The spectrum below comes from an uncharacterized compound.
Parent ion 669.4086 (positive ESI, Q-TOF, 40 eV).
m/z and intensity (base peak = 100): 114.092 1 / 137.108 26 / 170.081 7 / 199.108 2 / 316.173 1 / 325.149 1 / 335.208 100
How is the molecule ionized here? [2M+H]+
Which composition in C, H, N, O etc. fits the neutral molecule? C17H26N4O3
Candidate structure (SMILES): c1nn(C)c(CNC(=O)N2CC(C)CC(C(=O)O)C2)c1C1CCC1
